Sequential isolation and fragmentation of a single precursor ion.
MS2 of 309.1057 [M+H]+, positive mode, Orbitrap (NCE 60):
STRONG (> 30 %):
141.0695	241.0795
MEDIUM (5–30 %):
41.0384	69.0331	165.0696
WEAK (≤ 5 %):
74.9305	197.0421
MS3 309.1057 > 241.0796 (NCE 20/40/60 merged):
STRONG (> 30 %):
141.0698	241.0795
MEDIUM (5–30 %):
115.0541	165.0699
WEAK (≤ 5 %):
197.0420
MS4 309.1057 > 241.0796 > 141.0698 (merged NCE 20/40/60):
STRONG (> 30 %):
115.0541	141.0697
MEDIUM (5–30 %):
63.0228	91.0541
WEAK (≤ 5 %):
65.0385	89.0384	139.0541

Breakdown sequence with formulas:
C18H17N2OS+ -(C4H4O)-> C14H13N2S+ -(C3H4N2S)-> C11H9+
1. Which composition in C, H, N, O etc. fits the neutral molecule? C18H16N2OS
2. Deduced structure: O=C(Nc1ncc(Cc2cccc3ccccc23)s1)C1CC1
